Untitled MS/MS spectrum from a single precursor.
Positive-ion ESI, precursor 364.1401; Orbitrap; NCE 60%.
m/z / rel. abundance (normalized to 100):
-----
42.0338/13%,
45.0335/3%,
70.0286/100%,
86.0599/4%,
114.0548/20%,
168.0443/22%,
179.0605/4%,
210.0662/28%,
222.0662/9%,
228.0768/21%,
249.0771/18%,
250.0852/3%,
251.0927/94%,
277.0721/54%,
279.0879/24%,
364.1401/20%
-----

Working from [M+H]+: M = 364.1401 - 1.0073 = 363.1328 Da.
With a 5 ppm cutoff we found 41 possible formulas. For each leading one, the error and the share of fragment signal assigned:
C19H17N5O3 -0.9 ppm, 100%
C10H19FN9O3P -1.2 ppm, 100%
C13H18N9O2P +2.0 ppm, 100%
Candidate C19H17N5O3 preferred (-0.9 ppm, RDBE 14); candidates such as C13H18N9O2P achieve the same coverage only with more heteroatom kinds.
Fragment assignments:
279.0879 C15H11N4O2+, loss of C4H7NO
277.0721 C15H9N4O2+, loss of morpholine (C4H9NO)
251.0927 C14H11N4O+, loss of C5H7NO2
249.0771 C14H9N4O+, loss of C5H9NO2
228.0768 C12H10N3O2+, loss of C7H8N2O
210.0662 C12H8N3O+, loss of C7H10N2O2
114.0548 C5H8NO2+, loss of C14H10N4O
70.0286 C3H4NO+, loss of C16H14N4O2
42.0338 C2H4N+, loss of C17H14N4O3
Structural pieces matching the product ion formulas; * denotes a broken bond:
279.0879 *C(=O)c1cnc2ccc(-c3ccc4oc(N)nc4c3)cn12
277.0721 *C(=O)c1cnc2ccc(-c3ccc4oc(N)nc4c3)cn12
251.0927 *c1cnc2ccc(-c3ccc4oc(N)nc4c3)cn12
249.0771 *c1cnc2ccc(-c3ccc4oc(N)nc4c3)cn12
Result: Serabelisib | C19H17N5O3 | Nc1nc2cc(-c3ccc4ncc(C(=O)N5CCOCC5)n4c3)ccc2o1
